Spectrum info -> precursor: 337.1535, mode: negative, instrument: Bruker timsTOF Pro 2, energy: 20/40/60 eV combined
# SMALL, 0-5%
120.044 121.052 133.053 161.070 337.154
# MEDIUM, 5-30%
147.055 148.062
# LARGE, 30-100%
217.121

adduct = [M-H]-
formula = C16H18N8O
smiles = Cc1nc2cncc(N3CCN(C(=O)Nc4ccncc4)CC3)n2n1
name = 4-{2-methyl-[1,2,4]triazolo[1,5-a]pyrazin-5-yl}-N-(pyridin-4-yl)piperazine-1-carboxamide
